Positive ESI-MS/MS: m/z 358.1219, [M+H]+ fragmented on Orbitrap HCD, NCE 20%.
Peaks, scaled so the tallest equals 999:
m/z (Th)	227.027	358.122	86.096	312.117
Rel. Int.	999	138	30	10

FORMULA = C18H19N3O3S
SMILES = c1cc(C(=O)NC(C(=O)O)C(C)CC)cc2sc(-n3cccc3)nc12
NAME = N-{[2-(1H-Pyrrol-1-yl)-1,3-benzothiazol-6-yl]carbonyl}-L-isoleucine
